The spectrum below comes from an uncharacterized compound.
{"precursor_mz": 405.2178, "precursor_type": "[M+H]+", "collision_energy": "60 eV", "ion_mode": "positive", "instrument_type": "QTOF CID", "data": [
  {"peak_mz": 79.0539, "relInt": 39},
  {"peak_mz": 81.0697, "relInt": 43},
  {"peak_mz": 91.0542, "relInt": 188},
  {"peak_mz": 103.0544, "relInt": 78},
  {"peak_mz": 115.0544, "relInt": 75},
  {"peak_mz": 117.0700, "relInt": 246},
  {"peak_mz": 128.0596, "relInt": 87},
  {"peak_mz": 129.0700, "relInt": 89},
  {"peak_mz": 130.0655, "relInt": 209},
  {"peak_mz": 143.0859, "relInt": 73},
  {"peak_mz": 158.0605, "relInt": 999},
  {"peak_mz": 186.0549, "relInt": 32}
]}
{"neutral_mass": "404.2100", "precursor_ion": "C25H29N2O3+", "fragments": "158.0605 C10H8NO+; 130.0655 C9H8N+; 117.0700 C9H9+", "diagnostic_ions": "91.0542 = benzyl/tropylium", "formula": "C25H28N2O3", "rdbe": "13", "groups": "amide, alcohol, benzene ring, pyridine", "smiles": "O=C(Cc1cc2ccccc2[nH]c1=O)NC(c1ccccc1)C1(CO)CCCCC1"}
